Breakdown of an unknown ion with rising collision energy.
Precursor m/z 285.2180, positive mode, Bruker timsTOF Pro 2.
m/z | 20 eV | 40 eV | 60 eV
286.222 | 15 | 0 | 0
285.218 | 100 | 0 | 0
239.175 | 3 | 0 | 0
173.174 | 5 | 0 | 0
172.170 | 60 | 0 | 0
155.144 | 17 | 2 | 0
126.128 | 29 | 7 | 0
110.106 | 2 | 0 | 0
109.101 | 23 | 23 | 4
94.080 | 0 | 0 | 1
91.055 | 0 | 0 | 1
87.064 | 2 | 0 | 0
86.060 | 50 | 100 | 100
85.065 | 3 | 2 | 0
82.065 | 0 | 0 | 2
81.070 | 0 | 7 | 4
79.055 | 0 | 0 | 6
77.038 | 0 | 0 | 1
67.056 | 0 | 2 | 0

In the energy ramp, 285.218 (C15H29N2O3+) starts as the base peak and 86.060 (C4H8NO+) ends as it.
PRECURSOR_TYPE: [M+H]+
Exercise: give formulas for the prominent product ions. 172.170 C10H22NO+; 155.144 C10H19O+; 126.128 C8H16N+; 109.101 C8H13+; 86.060 C4H8NO+
Formula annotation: C15H28N2O3
Output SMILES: CCOC1CC(NC(=O)C2COCCN2)C1(CC)CC
